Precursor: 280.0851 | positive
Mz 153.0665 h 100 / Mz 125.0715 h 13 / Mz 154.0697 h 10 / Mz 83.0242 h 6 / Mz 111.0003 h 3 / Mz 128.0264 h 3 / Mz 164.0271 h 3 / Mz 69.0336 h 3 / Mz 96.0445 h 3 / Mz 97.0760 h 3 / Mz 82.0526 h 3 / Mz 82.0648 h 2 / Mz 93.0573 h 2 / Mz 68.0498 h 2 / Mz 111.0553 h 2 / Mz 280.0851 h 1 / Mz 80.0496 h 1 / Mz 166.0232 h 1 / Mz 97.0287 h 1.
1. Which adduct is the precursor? [M+H]+
2. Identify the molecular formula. C13H14ClN3O2
3. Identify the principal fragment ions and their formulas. 153.0665 C7H9N2O2+, 128.0264 C6H7ClN+, 125.0715 C6H9N2O+, 111.0003 C6H4Cl+, 83.0242 C3H3N2O+
4. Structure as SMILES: c1(NC(=O)CCCc2nc(C)no2)cccc(Cl)c1
5. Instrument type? Bruker timsTOF Pro 2
6. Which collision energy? stepped 20/40/60 eV
7. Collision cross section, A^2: 164.3
